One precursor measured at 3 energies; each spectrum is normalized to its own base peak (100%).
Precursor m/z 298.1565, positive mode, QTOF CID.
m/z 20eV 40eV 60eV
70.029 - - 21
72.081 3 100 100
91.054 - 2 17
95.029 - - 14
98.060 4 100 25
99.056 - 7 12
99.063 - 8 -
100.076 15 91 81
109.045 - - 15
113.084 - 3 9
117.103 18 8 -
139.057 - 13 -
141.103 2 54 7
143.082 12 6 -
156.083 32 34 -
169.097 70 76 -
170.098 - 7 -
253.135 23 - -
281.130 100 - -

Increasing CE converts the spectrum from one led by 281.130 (C14H18FN2O3+) to one led by 72.081 (C4H10N+).
Adduct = [M+H]+
Formula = C14H20FN3O3
Smiles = CC(C)(CNC(=O)NCCOc1cccc(F)c1)C(N)=O
Name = 3-({[2-(3-fluorophenoxy)ethyl]carbamoyl}amino)-2,2-dimethylpropanamide
